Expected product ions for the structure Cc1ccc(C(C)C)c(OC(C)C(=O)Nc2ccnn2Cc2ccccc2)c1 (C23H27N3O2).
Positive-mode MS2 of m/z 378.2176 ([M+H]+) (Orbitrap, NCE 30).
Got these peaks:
m/z 91.054:1.00 C7H7+,174.103:0.20 C10H12N3+,228.113:0.20 C13H14N3O+,177.128:0.17 C12H17O+,84.056:0.16 C3H6N3+,200.118:0.12 C12H14N3+,138.066:0.11 C6H8N3O+,267.174:0.11.
